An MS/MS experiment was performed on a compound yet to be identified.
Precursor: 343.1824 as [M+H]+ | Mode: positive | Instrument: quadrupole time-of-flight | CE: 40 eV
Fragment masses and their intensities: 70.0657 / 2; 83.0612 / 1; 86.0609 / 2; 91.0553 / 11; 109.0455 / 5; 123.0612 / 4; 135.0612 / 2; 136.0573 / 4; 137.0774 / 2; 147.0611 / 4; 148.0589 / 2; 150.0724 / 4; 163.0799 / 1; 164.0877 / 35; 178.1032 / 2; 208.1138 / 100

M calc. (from [M+H]+): 343.1824 - 1.0073 = 342.1751 Da
Of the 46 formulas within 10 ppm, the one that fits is C20H23FN2O2 (+2.2 ppm, RDBE 10).
Main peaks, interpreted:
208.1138 C12H15FNO+, loss of C8H9NO
164.0877 C10H11FN+, loss of C10H13NO2
150.0724 C9H9FN+, loss of C11H15NO2
147.0611 C10H8F+, loss of C10H16N2O2
136.0573 C8H7FN+, loss of C12H17NO2
123.0612 C8H8F+, loss of C12H16N2O2
109.0455 C7H6F+, loss of C13H18N2O2; fluorobenzyl
Result: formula C20H23FN2O2, SMILES CC(C(=O)NCc1ccccc1)N1CCOC(c2cccc(F)c2)C1
